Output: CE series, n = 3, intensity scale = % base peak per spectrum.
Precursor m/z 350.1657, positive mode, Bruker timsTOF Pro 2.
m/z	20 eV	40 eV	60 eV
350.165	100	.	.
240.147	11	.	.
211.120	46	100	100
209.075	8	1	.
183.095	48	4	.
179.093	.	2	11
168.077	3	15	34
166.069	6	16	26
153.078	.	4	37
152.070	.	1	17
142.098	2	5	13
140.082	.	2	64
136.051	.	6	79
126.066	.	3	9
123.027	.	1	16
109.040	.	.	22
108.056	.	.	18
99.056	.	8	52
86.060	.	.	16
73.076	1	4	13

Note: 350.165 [C16H24N5O2S+] is the top peak at low CE, replaced by 211.120 [C9H15N4O2+] once the energy is high.
Q: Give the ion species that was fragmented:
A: [M+H]+
Q: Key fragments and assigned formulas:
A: 240.147 C10H18N5O2+, 211.120 C9H15N4O2+, 183.095 C9H15N2S+, 179.093 C8H11N4O+, 168.077 C7H10N3O2+, 166.069 C9H12NS+, 153.078 C6H9N4O+, 142.098 C6H12N3O+
Q: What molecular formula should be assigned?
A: C16H23N5O2S
Q: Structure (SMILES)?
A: COCCn1cc(NC(=O)NCCN2CCc3sccc3C2)cn1
